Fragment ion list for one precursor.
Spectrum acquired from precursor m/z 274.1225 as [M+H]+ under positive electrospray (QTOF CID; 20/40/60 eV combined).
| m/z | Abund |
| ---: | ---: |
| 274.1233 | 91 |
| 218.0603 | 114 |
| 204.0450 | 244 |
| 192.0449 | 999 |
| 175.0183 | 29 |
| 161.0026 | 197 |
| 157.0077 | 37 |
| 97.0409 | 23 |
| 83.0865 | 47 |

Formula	C11H19N3O3S
Name	3-amino-N,5-dimethyl-N-[1-(1-methylcyclopropyl)ethyl]-1,2-oxazole-4-sulfonamide
Smiles	Nc1noc(C)c1S(=O)(=O)N(C)C(C)C1(C)CC1
